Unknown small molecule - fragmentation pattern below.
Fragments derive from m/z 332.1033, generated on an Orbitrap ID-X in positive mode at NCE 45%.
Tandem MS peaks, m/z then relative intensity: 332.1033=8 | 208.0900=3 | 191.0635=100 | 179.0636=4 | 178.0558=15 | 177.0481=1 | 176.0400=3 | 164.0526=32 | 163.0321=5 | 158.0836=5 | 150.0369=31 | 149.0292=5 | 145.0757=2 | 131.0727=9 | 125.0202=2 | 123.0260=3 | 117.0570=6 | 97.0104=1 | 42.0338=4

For [M+H]+ the neutral molecule weighs 332.1033 - 1.0073 = 331.0960.
formula_candidates=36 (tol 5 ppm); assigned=C14H16F3N3OS; error=-1.8 ppm; rdbe=7
Formulas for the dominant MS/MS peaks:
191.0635 C10H11N2S+, loss of C4H6F3NO
178.0558 C9H10N2S+, loss of C5H7F3NO
164.0526 C9H10NS+, loss of C5H7F3N2O
163.0321 C8H7N2S+, loss of C6H10F3NO
150.0369 C8H8NS+, loss of C6H9F3N2O
Formula C14H16F3N3OS - structure Cn1cc(-c2ccc(CCNC(=O)CCC(F)(F)F)s2)cn1.
